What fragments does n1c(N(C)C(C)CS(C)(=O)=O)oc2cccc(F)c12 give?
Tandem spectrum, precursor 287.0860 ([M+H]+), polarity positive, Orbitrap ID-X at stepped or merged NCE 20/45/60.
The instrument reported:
**Dominant [30-100%]** 167.0614,287.0859
**Intermediate [5-30%]** 65.0053,81.0002,121.0316,152.0378,166.0536
**Minor [0-5%]** 41.0385,57.0333,62.9897,83.0289,110.0398,111.0237,138.0348,152.0506,165.0458,193.0772,207.0928
